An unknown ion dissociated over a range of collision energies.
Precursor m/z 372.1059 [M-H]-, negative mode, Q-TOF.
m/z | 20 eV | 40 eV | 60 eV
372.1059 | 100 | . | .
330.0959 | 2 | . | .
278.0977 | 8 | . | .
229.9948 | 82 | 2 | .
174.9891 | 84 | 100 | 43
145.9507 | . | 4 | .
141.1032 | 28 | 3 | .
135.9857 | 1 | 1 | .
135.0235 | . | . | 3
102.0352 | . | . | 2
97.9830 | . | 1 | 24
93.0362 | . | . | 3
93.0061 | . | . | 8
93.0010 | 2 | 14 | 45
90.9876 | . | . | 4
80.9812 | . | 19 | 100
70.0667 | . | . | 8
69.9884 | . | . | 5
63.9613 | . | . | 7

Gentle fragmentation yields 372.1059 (C15H22N3O4S2-) as the main ion, while stronger fragmentation makes 80.9812 (C4HS-) the main ion.
{"fragments": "229.9948 C8H8NO3S2-; 174.9891 C6H7O2S2-; 141.1032 C7H13N2O-; 93.0010 C2H5O2S-; 80.9812 C4HS-", "formula": "C15H23N3O4S2", "smiles": "CCS(=O)(=O)c1ccc(CNC(=O)N2CCCN(C(C)=O)CC2)s1", "name": "4-acetyl-N-{[5-(ethanesulfonyl)thiophen-2-yl]methyl}-1,4-diazepane-1-carboxamide"}
